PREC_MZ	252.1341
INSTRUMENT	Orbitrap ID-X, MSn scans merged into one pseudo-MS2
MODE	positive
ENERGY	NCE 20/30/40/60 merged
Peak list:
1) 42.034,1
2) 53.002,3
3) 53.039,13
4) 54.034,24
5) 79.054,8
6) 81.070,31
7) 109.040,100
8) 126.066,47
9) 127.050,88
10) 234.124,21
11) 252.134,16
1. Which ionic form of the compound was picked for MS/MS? [M+H]+
2. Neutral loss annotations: H2O (water) to 234.124
3. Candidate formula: C12H17N3O3
4. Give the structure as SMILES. Cc1cc(C(=O)NC2CCC(C(=O)O)CC2)n[nH]1
